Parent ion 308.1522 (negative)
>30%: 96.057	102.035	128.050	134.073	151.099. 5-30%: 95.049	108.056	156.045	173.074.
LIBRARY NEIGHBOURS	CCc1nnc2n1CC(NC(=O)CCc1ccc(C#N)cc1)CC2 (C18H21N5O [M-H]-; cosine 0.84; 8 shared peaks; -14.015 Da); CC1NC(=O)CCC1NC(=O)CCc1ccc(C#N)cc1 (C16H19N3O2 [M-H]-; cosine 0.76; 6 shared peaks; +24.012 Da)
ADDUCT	[M-H]-
CANDIDATE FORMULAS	C17H19N5O (+1.7 ppm), C16H23NO5 (+6.0 ppm), C13H25ClFN3O2 (-7.9 ppm); 21 CHNOPSFCl formulas within 10 ppm
FORMULA	C17H19N5O
RDBE	11
SMILES	Cc1nnc2n1CC(NC(=O)CCc1ccc(C#N)cc1)CC2
INSTRUMENT	Bruker timsTOF Pro 2
COLLISION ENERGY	40 eV
CCS	179.3
